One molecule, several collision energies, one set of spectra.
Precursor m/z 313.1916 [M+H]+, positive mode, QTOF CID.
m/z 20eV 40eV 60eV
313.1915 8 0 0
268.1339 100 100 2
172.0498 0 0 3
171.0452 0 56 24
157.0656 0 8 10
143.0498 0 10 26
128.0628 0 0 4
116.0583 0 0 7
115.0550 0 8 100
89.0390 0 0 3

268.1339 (C17H18NO2+) dominates at low energy and 115.0550 (C9H7+) at high energy.
Annotated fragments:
268.1339 C17H18NO2+, 171.0452 C11H7O2+, 143.0498 C10H7O+, 115.0550 C9H7+
Assigned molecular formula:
C19H24N2O2
Assigned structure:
CN(C)CC1CCCCN1C(=O)c1cccc(-c2ccoc2)c1
